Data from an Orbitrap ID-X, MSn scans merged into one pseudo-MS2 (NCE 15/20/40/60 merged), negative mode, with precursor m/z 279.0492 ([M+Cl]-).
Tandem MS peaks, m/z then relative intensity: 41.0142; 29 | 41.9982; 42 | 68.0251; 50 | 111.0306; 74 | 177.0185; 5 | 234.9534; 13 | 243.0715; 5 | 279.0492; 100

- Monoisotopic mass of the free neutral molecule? 244.0808
- Calculated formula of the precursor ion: C8H12ClN4O5-
- Fragmentation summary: 111.0306 C3H3N4O-; 68.0251 C2H2N3-; 41.9982 CNO-
- Fragment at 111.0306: C3H3N4O-
- Single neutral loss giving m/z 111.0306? C5H9ClO4
- Notable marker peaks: 41.9982 = cyanate
- Which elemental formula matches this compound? C8H12N4O5
- rdbe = 5
- Class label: Nucleosides, nucleotides, and analogues > Triazole ribonucleosides and ribonucleotides
- Substructures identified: amide, alcohol
- Identify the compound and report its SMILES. NC(=O)c1ncn(C2OC(CO)C(O)C2O)n1
- Name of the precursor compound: ribavirin
